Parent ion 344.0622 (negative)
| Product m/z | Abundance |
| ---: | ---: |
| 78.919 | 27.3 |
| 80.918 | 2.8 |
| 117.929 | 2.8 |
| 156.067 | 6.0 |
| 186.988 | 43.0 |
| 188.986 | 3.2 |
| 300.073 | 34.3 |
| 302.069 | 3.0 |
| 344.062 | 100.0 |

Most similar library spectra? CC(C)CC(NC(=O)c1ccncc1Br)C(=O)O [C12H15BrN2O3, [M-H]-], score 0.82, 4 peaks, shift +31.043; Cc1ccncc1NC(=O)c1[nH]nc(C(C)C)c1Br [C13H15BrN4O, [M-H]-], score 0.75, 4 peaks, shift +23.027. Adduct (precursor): [M-H]-. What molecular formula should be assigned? C13H20BrN3O3. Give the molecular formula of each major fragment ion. 300.073 C12H19BrN3O-, 186.988 C6H8BrN2-, 78.919 Br-. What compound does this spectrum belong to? (2S,3S)-2-{[4-bromo-3-(propan-2-yl)-1H-pyrazol-5-yl]formamido}-3-methylpentanoic acid. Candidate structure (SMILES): CCC(C)C(NC(=O)c1[nH]nc(C(C)C)c1Br)C(=O)O. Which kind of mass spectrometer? Bruker timsTOF Pro 2. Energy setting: 20 eV. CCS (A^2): 172.8.
